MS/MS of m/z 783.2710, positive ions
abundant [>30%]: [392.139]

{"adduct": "[2M+H]+", "formula": "C17H21N5O4S", "instrument": "Bruker timsTOF Pro 2", "collision_energy": "20 eV", "ccs": "275.1"}
